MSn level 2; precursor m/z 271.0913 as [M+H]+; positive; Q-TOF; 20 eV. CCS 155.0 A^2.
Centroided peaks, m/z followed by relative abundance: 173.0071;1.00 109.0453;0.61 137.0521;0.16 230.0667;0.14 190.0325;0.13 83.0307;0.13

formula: C12H15FN2O2S
smiles: c1(F)cccc(C)c1S(=O)(=O)NC(CC)CC#N
name: N-(1-cyanobutan-2-yl)-2-fluoro-6-methylbenzene-1-sulfonamide
